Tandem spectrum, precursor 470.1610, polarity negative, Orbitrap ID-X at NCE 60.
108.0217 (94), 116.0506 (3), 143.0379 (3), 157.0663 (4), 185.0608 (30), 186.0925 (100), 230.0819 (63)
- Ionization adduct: [M-H]-
- what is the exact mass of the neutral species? 471.1682
- Candidate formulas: C28H25NO6 (+0.2 ppm), C14H30N7O7PS (+3.8 ppm), C13H32ClFN5O8P (+4.6 ppm); 127 CHNOPSFCl formulas within 5 ppm
- Which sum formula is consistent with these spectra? C28H25NO6
- Which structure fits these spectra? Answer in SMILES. CC(C)C(=O)c1cn(CC(=O)COc2ccc(Oc3ccccc3)cc2)c2ccc(C(=O)O)cc12
